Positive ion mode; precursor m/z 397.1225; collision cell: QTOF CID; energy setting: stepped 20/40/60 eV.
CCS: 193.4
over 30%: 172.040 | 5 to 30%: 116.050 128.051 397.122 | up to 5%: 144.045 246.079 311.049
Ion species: [M+H]+. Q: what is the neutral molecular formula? C21H20N2O4S. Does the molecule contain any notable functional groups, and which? amide, benzene ring, pyridine. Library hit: N-[3-(cyclopentanesulfonyl)phenyl]-2-oxo-1,2-dihydroquinoline-3-carboxamide. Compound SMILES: C1CCC(S(=O)(=O)c2cccc(NC(=O)c3cc4ccccc4[nH]c3=O)c2)C1.
